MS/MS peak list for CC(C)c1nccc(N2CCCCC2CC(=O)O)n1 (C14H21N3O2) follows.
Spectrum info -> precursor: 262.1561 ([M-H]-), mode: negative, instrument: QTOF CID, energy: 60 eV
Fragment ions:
(92.0255, 12) C4H2N3-
(94.0415, 6) C4H4N3-
(121.0628, 2) C6H7N3-
(121.0777, 4)
(134.0716, 3) C7H8N3-
(136.0881, 100) C7H10N3-
(162.1016, 2) C9H12N3-
Ion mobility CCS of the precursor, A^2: 174.3
